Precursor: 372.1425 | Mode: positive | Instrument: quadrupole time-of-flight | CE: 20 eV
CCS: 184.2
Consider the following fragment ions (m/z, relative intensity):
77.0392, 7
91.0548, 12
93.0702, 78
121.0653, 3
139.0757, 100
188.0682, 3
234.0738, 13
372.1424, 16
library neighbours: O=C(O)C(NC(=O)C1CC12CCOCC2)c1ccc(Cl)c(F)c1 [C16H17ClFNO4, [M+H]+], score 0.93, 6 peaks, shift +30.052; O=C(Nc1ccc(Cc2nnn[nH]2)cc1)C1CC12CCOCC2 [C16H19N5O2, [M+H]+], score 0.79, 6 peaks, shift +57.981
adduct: [M+H]+
formula: C18H20F3NO4
fragments: 234.0738 C10H11F3NO2+; 139.0757 C8H11O2+; 121.0653 C8H9O+; 93.0702 C7H9+
smiles: O=C(O)CN(Cc1ccc(C(F)(F)F)cc1)C(=O)C1CC12CCOCC2
